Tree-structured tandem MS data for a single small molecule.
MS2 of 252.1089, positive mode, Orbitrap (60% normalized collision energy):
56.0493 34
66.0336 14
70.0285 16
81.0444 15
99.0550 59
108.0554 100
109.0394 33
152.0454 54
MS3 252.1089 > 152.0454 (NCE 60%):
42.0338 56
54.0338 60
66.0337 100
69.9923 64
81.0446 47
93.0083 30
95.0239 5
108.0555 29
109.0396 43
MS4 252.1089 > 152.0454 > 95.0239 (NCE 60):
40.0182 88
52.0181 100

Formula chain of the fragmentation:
C10H14N5O3+ -(C4H8N2O)-> C6H6N3O2+ -(C2H3NO)-> C4H3N2O+
So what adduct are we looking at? [M+H]+. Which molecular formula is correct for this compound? C10H13N5O3. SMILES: COc1nccc(NC(=O)N2CCNC(=O)C2)n1.
